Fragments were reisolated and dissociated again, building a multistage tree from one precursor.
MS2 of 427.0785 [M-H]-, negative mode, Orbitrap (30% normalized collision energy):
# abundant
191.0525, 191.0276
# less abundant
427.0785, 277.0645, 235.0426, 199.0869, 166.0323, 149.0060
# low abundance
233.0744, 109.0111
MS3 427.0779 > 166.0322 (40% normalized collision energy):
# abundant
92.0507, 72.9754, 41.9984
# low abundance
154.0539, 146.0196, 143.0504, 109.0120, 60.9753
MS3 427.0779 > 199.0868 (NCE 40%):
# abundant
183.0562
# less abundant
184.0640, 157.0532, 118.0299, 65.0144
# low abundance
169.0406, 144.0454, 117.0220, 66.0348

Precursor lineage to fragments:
C21H19N2O4S2- -(C13H11NO3S)-> C8H8NOS-
1. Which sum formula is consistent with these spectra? C21H20N2O4S2
2. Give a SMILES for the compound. COc1ccc(-c2nc(NC(=O)CSc3ccccc3)sc2CCC(=O)O)cc1
